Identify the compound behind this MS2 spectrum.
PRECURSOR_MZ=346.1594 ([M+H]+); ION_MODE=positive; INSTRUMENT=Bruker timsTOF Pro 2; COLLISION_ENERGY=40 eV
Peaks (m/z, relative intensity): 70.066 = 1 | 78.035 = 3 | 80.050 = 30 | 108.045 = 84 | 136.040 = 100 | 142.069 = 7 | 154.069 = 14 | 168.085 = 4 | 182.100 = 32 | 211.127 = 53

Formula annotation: C18H23N3O2S. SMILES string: CC(C)c1csc(C2CCCN(C(=O)Cn3ccccc3=O)C2)n1.
